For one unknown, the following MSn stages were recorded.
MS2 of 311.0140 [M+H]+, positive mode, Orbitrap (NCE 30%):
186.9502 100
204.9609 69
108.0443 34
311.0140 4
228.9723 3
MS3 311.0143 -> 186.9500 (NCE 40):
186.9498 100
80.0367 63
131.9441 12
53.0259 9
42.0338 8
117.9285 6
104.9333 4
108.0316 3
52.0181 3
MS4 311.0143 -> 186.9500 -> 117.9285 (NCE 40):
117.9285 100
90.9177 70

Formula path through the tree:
C11H12BrN4O2+ -(C6H8N2O)-> C5H4BrN2O+
{"formula": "C11H11BrN4O2", "smiles": "C(=NNC(=O)c1c(Br)cnn1C)c1ccc(C)o1"}
